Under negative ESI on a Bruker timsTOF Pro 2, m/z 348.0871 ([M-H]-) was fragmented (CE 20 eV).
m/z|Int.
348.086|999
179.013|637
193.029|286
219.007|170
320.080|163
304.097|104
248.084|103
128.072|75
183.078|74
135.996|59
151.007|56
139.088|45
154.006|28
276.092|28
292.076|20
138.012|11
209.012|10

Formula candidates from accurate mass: C15H16ClN5O3 (+0.6 ppm), C15H19Cl2F2N3 (+5.6 ppm), C16H11N7O3 (+5.8 ppm); 95 CHNOPSFCl formulas within 10 ppm. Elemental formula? C15H16ClN5O3. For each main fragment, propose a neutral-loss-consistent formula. 219.007 C9H4ClN4O-, 193.029 C8H6ClN4-, 179.013 C7H4ClN4-. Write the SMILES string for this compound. O=C(O)C1CCCN(C(=O)Cn2nnc(-c3ccc(Cl)cc3)n2)C1.
